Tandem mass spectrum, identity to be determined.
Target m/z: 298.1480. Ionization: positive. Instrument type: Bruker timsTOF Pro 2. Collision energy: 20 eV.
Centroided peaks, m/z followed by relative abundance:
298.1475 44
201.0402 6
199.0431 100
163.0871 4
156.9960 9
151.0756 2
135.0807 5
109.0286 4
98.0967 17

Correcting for [M+H]+, the parent compound comes out at 298.1480 - 1.0073 = 297.1407 Da.
How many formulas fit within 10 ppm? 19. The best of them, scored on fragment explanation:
C8H23N7OS2 +0.6 ppm, 80%
C13H17F2N5O +2.0 ppm, 85%
C15H23NO3S +2.9 ppm, 94%
C8H20FN7O2S +8.1 ppm, 16%
A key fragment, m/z 156.9960, matches C6H5O3S+ derived from C15H23NO3S and has no counterpart in C13H17F2N5O.
Highest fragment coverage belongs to C15H23NO3S, which deviates by +2.9 ppm and has RDBE 5.
Can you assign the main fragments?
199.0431 C9H11O3S+, loss of C6H13N
156.9960 C6H5O3S+, loss of C9H19N
135.0807 C9H11O+, loss of C6H13NO2S
98.0967 C6H12N+, loss of C9H12O3S
Bond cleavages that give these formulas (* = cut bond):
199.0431 *S(=O)(=O)c1ccc(OCCC)cc1
156.9960 *Oc1ccc(S(*)(=O)=O)cc1
135.0807 *c1ccc(OCCC)cc1
98.0967 *N1CCC(C)CC1
It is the C15H23NO3S compound drawn as CCCOc1ccc(S(=O)(=O)N2CCC(C)CC2)cc1.
